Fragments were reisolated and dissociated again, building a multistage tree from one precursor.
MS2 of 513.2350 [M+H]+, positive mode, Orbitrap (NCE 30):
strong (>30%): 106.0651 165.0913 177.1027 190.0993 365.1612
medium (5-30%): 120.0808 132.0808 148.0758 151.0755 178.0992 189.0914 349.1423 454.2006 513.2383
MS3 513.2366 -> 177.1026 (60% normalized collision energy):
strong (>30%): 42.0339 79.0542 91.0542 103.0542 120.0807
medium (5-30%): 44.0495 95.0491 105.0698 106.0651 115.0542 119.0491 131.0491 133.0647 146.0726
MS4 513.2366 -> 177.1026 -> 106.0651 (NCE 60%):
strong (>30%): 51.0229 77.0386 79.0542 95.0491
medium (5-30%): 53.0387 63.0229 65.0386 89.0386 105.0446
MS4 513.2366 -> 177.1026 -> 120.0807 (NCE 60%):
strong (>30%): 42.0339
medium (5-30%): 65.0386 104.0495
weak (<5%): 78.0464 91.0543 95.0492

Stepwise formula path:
C29H32F3N2O3+ -(C19H19F3O2)-> C10H13N2O+ -(C3H5NO)-> C7H8N+
C29H32F3N2O3+ -(C19H19F3O2)-> C10H13N2O+ -(C2H3NO)-> C8H10N+
Question: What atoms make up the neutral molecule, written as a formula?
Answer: C29H31F3N2O3
Question: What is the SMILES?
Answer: C1Cc2cc(OC)c(OC)cc2C(CCc2ccc(C(F)(F)F)cc2)N1C(C(=O)NC)c1ccccc1
Question: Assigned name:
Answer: Almorexant
